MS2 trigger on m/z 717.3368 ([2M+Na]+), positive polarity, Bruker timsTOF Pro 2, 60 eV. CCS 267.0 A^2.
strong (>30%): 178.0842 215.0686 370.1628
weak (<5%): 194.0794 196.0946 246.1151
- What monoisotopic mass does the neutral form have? 347.1733
- From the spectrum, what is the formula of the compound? C19H25NO5
- Major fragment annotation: 370.1628 C19H25NNaO5+, 196.0946 C8H15NNaO3+, 194.0794 C8H13NNaO3+, 178.0842 C8H13NNaO2+
- Rings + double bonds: 8
- Can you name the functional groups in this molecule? carboxylic acid, amide, benzene ring
- Canonical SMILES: O=C(O)CCN(C(=O)COc1ccc2c(c1)CCC2)C1CCOCC1
